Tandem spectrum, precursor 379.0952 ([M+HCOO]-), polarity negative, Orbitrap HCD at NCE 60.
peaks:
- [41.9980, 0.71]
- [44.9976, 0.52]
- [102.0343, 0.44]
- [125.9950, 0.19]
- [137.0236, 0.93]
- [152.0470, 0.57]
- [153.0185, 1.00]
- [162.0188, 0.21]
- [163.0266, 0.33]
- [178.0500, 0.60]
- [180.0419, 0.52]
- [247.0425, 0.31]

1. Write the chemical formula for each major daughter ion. 180.0419 C9H8O4-; 178.0500 C9H8NO3-; 152.0470 C8H8O3-; 41.9980 CNO-
2. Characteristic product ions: 41.9980 = cyanate
3. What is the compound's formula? C16H18N2O4S
4. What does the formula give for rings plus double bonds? 9
5. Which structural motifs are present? amide, methoxy, benzene ring, thiophene
6. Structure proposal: COc1cc(C(=O)NN=Cc2ccsc2C)cc(OC)c1OC
